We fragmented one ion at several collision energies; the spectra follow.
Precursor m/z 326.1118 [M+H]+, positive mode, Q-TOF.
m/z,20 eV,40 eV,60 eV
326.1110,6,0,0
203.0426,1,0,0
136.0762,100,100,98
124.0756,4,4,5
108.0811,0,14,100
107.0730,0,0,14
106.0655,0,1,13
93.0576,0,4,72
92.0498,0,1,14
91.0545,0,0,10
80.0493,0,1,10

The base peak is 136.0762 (C8H10NO+) when the collision energy is low and 108.0811 (C7H10N+) when it is high.
Which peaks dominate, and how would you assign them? 136.0762 C8H10NO+; 108.0811 C7H10N+; 107.0730 C7H9N+; 106.0655 C7H8N+; 93.0576 C6H7N+; 92.0498 C6H6N+; 80.0493 C5H6N+. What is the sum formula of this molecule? C15H14F3N3O2. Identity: N-[(4,6-dimethyl-2-oxo-1,2-dihydropyridin-3-yl)methyl]-5-(trifluoromethyl)pyridine-2-carboxamide. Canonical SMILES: Cc1cc(C)c(CNC(=O)c2ccc(C(F)(F)F)cn2)c(=O)[nH]1.
